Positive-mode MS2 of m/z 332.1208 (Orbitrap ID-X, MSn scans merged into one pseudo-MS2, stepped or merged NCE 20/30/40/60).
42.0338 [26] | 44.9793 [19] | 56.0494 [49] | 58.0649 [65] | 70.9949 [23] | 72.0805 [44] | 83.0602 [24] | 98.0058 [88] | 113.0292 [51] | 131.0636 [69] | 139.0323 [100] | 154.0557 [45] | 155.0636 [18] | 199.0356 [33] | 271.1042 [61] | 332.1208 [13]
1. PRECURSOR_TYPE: [M+H]+
2. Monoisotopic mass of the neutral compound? 331.1137
3. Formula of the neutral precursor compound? C12H21N5O2S2
4. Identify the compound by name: Axid Ar
5. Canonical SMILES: CNC(=C[N+](=O)[O-])NCCSCc1csc(CN(C)C)n1
